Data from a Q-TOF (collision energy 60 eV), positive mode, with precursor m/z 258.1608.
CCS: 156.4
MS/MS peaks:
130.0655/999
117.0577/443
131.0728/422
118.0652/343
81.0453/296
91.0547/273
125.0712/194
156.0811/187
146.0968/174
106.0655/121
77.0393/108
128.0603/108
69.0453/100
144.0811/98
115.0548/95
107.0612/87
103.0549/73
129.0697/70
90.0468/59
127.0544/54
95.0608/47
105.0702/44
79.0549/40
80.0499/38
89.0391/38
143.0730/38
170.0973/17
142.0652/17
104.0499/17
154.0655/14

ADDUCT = [M+H]+
FORMULA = C15H19N3O
SMILES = CC1CN(CC(O)Cn2cccn2)c2ccccc21
